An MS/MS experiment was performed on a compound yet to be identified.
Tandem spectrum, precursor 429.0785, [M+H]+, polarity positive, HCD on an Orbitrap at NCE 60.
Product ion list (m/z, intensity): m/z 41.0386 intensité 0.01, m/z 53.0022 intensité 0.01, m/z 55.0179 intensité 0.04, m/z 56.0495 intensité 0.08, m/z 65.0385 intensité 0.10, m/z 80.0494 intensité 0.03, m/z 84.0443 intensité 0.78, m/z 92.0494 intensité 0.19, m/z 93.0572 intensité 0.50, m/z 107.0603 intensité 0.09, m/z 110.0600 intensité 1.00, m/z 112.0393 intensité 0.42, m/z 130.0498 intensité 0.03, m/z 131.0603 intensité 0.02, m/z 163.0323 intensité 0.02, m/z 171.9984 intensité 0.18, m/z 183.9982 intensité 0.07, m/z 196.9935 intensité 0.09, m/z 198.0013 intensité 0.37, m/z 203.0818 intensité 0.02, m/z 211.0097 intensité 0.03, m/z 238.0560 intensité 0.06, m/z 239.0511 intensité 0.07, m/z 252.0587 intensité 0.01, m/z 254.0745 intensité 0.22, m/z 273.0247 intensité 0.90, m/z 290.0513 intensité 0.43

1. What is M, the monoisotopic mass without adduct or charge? 428.0710
2. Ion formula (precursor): C20H18ClN4O3S+
3. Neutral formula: C20H17ClN4O3S
4. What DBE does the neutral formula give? 14
5. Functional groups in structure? amide, imide, benzene ring, pyridine, thiazole, aryl chloride
6. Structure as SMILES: Cc1c(Cl)ccc2sc(N(Cc3ccccn3)C(=O)CN3C(=O)CCC3=O)nc12
